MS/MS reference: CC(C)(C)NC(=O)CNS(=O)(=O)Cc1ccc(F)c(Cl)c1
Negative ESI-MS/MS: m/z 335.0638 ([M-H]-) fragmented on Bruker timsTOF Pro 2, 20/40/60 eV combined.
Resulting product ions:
<peaks>
63.9632: 9 <O2S->
91.9817: 3 <CH2NO2S->
143.0071: 47 <C7H5ClF->
206.9689: 61 <C7H5ClFO2S->
335.0643: 100 <C13H17ClFN2O3S->
</peaks>
CCS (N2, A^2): 177.0
